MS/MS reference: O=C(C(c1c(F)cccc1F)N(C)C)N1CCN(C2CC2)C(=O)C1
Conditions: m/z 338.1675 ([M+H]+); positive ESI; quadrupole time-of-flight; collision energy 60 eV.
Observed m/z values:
109.045 <8>; 127.036 <45>; 135.048 <3>; 136.056 <3>; 138.072 <10>; 150.072 <3>; 154.047 <18>; 170.078 <100>
